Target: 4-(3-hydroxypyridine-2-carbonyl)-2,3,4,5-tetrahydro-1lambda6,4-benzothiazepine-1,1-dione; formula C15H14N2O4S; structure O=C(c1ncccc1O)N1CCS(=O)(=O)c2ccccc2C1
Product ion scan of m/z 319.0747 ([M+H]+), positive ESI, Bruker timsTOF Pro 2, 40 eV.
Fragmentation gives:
**tall (> 30 %)** 94.029 [C5H4NO+], 122.025 [C6H4NO2+], 165.067 [C8H9N2O2+], 198.059 [C9H12NO2S+]
**medium (5–30 %)** 112.040, 121.041 [C6H5N2O+], 169.032 [C8H9O2S+]
**short (≤ 5 %)** 109.013 [C6H5S+], 155.017 [C7H7O2S+], 319.079 [C15H15N2O4S+]
Ion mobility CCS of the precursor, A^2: 165.3
